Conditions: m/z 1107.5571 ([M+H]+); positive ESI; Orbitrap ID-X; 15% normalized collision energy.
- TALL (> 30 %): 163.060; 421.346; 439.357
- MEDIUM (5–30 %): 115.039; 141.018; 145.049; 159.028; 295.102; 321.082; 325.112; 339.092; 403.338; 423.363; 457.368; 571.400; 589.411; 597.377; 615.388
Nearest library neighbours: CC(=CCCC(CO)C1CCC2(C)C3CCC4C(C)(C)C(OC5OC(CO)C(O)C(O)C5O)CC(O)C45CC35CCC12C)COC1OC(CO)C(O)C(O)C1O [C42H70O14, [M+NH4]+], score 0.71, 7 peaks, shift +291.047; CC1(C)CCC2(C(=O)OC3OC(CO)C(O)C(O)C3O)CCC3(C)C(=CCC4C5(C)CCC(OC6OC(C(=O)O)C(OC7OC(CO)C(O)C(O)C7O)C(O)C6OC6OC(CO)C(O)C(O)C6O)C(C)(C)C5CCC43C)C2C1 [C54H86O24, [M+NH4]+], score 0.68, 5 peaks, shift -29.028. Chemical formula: C53H86O24. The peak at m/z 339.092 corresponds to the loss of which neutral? C41H68O13. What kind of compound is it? Terpene glycosides. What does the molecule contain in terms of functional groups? carboxylic acid, alcohol, glycoside. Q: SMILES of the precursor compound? CC1(C)CC2C3=CCC4C5(C)CCC(OC6OC(C(=O)O)C(O)C(O)C6OC6OC(CO)C(O)C(O)C6O)C(C)(CO)C5CCC4(C)C3(C)CCC2(C)C(OC2OCC(O)C(OC3OC(CO)C(O)C(O)C3O)C2O)C1O.
